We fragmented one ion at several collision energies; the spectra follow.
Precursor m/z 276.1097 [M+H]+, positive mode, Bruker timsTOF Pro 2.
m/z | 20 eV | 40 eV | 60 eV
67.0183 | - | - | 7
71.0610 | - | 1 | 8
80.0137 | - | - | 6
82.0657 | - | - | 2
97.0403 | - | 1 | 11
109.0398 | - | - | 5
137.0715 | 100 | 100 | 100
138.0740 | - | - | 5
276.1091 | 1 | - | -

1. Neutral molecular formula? C12H13N5O3
2. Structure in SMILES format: O=[N+]([O-])c1cccnc1NCc1cc2n(n1)CCCO2
